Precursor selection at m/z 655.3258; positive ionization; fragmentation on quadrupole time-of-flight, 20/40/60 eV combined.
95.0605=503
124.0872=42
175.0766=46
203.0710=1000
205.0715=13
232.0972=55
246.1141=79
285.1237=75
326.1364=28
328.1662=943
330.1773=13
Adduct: [2M+H]+. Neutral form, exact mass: 327.1583. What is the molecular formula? C18H21N3O3. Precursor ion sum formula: C36H43N6O6+. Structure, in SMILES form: CCOc1ccc2c(c1)C=C(C(=O)N(C)Cc1cnn(C)c1)CO2. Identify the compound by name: 6-ethoxy-N-methyl-N-[(1-methyl-1H-pyrazol-4-yl)methyl]-2H-chromene-3-carboxamide.
